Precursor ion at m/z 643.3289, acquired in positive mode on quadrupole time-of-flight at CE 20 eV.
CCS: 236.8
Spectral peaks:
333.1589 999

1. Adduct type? [2M+Na]+
2. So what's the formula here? C16H23FN2O3
3. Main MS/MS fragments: 333.1589 C16H23FN2NaO3+
